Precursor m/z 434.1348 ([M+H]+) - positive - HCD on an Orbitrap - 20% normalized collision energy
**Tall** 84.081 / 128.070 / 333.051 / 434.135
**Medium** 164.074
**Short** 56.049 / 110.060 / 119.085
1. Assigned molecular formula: C18H22F3N3O4S
2. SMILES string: CCn1c(=O)c2c(C)c(C(=O)N3CCC(O)CC3)sc2n(CCC(F)(F)F)c1=O
